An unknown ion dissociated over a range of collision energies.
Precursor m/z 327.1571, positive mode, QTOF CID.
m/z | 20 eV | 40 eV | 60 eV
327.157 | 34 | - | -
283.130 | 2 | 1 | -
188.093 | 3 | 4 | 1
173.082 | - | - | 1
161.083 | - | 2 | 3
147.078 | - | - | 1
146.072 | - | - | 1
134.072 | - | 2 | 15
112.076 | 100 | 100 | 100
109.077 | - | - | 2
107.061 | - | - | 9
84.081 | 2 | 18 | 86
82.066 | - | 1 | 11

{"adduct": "[M+H]+", "fragments": "134.072 C7H8N3+; 112.076 C6H10NO+; 84.081 C5H10N+; 82.066 C5H8N+", "formula": "C16H18N6O2", "smiles": "Cc1cc(C)n2ncc(-c3noc(C4CCCC(=O)N4C)n3)c2n1"}
